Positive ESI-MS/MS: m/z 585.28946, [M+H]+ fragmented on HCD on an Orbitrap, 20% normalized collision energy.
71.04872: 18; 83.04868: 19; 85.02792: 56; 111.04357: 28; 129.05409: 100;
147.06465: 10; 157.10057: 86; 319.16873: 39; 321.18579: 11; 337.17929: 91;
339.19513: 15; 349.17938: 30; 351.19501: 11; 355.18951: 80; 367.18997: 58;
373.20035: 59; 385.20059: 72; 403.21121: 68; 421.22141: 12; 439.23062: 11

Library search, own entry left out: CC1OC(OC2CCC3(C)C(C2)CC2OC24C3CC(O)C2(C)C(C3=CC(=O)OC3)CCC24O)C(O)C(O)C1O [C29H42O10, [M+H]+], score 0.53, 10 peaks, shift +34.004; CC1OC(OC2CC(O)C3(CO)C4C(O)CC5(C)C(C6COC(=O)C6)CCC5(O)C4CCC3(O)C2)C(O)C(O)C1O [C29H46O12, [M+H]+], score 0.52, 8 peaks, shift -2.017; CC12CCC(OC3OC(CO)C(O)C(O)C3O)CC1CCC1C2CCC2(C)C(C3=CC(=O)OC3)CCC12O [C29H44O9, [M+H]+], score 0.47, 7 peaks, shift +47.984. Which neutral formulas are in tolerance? C35H33FN8 (+1.6 ppm), C29H44O12 (-1.9 ppm), C17H43F2N10O6PS (+4.9 ppm); 225 CHNOPSFCl formulas within 5 ppm. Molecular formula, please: C29H44O12. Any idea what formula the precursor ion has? C29H45O12+. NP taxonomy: Terpenoids / Steroids. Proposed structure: CC1OC(OC2CC(O)C3(CO)C4C(O)CC5(C)C(C6=CC(=O)OC6)CCC5(O)C4CCC3(O)C2)C(O)C(O)C1O. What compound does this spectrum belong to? ouabain. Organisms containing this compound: Strophanthus kombe, Strophanthus gratus, Acokanthera schimperi and others.
